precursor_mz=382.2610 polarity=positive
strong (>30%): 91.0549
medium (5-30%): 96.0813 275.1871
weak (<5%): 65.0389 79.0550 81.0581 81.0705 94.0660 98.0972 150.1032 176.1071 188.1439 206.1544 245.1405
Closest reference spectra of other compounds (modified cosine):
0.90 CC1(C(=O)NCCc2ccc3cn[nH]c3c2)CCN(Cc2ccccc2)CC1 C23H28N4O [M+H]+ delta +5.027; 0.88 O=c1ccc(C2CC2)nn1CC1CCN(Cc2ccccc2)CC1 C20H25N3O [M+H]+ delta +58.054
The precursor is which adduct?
[M+H]+
Which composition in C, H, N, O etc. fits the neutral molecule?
C22H31N5O
Composition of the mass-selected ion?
C22H32N5O+
Assign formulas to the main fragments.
275.1871 C15H23N4O+, 96.0813 C6H10N+, 91.0549 C7H7+
Neutral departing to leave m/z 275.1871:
C7H9N
Which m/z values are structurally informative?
91.0549 = benzyl/tropylium
Assigned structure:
CC1(C(=O)N2CCC(Cn3cncn3)CC2)CCN(Cc2ccccc2)CC1
Which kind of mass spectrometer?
Bruker timsTOF Pro 2
CE:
60 eV
CCS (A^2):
191.7
